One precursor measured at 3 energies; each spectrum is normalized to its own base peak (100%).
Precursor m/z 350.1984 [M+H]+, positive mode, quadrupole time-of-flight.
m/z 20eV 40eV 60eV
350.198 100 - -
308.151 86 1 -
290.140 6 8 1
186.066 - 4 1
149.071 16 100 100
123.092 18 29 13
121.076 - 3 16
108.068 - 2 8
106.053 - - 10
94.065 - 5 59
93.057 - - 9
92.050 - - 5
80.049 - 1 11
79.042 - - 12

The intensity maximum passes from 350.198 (C20H24N5O+) at low energy to 149.071 (C8H9N2O+) at high energy.
FRAGMENTS	308.151 C17H18N5O+; 149.071 C8H9N2O+; 123.092 C7H11N2+; 121.076 C7H9N2+; 106.053 C6H6N2+; 94.065 C6H8N+; 80.049 C5H6N+; 79.042 C5H5N+
FORMULA	C20H23N5O
SMILES	CC(C)n1nc(-c2ccccc2)cc1NC(=O)c1ccc(N(C)C)nc1
